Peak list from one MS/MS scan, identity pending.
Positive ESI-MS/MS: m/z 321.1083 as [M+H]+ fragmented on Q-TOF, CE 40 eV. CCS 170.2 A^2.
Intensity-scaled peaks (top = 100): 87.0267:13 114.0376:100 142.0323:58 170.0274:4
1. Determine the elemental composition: C13H18F2N2O3S
2. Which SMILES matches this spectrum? Cc1sc(=O)n(CC(=O)NC2CCCC(F)(F)C2O)c1C
3. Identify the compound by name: rac-N-[(1R,2S)-3,3-difluoro-2-hydroxycyclohexyl]-2-(4,5-dimethyl-2-oxo-2,3-dihydro-1,3-thiazol-3-yl)acetamide
